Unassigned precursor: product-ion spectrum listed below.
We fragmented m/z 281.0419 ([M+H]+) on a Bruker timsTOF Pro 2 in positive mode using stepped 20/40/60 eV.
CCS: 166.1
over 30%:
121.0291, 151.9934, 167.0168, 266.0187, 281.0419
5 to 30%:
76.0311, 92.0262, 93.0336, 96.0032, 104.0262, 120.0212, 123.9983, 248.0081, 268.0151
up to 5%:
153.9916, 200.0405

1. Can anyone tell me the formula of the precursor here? C12H13N2O2S2+
2. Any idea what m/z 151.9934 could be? C7H4O2S+
3. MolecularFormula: C12H12N2O2S2
4. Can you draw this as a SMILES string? Cc1cnc(NC(=O)c2ccc(S(C)=O)cc2)s1
